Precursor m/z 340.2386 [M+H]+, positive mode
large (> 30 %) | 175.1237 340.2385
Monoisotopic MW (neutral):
339.2311
What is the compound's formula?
C21H29N3O
Resolved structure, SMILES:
c1(CN2CCC(NC(C)CCc3ccc(O)cc3)CC2)ccncc1
What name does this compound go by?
4-[3-({1-[(pyridin-4-yl)methyl]piperidin-4-yl}amino)butyl]phenol
Instrument:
Bruker timsTOF Pro 2
Energy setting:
20 eV
CCS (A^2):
177.8
